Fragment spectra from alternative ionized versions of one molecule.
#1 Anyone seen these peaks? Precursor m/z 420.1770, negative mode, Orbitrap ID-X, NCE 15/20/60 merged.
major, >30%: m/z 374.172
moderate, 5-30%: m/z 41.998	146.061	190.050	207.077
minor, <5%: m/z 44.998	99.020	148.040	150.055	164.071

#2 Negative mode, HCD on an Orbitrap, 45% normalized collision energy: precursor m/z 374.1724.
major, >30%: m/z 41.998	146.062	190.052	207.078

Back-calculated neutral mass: 375.1788 from 420.1770 as [M+HCOO]-, 375.1797 from 374.1724 as [M-H]-.
formula: C19H25N3O5
fragments: from the [M-H]- precursor, 207.078 C10H11N2O3-, 190.052 C10H8NO3-, 146.062 C9H8NO-, 41.998 CNO-
smiles: COc1cccc(C(=O)NCC(=O)NC2CCC(=O)NC2C2CCCO2)c1
